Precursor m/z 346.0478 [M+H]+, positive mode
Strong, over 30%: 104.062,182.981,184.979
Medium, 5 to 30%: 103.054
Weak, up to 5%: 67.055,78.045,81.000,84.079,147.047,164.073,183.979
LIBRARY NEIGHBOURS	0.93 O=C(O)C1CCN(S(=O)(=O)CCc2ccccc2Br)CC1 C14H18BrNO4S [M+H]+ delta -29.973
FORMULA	C14H20BrNO2S
GROUPS	sulfone, secondary amine, benzene ring, aryl bromide
SMILES	CC(NCC1(CS(C)(=O)=O)CC1)c1ccc(Br)cc1
INSTRUMENT	Bruker timsTOF Pro 2
COLLISION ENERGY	40 eV
CCS	170.9
